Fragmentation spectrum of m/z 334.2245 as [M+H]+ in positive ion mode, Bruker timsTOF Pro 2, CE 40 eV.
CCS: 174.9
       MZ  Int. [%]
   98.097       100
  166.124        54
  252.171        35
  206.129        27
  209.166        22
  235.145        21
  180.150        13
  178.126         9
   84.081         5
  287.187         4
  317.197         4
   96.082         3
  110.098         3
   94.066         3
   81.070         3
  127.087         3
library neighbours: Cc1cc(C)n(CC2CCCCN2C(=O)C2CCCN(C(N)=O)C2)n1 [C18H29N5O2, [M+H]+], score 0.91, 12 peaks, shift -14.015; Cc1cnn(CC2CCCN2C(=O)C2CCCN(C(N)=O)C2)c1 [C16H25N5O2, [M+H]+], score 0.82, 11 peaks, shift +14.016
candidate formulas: C17H27N5O2 (+2.2 ppm), C12H28ClN9 (+4.8 ppm), C16H31NO6 (+6.3 ppm), C14H31N5O2S (-7.9 ppm), C15H26F3N5 (+9.6 ppm); 13 CHNOPSFCl formulas within 10 ppm
formula: C17H27N5O2
diagnostic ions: 84.081 = tetrahydropyridinium (piperidine type)
smiles: Cc1cnn(CC2CCCCN2C(=O)C2CCCN(C(N)=O)C2)c1
